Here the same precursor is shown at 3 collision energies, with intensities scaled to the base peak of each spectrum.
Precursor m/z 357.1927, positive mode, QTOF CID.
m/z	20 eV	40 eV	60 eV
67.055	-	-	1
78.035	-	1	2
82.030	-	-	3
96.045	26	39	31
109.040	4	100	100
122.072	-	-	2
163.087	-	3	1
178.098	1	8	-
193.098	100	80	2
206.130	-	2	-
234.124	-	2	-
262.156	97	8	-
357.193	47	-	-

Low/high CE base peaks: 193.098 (C10H13N2O2+) / 109.040 (C5H5N2O+).
What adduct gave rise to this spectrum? [M+H]+. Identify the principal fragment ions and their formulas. 262.156 C14H20N3O2+, 193.098 C10H13N2O2+, 109.040 C5H5N2O+, 96.045 C5H6NO+. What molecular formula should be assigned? C19H24N4O3. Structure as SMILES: Cc1c(C(=O)N2CCC(Oc3ccncc3)C2)cnn1C1CCOCC1.
